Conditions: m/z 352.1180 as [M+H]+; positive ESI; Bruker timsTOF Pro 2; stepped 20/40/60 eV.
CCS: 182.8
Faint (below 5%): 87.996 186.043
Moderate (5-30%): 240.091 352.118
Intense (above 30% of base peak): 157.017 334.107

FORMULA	C15H18ClN5O3
GROUPS	carboxylic acid, amide, piperidine, pyrazole, aryl chloride
SMILES	c1c(C(=O)O)cnn1C1CCN(C(=O)c2nn(C)c(C)c2Cl)CC1
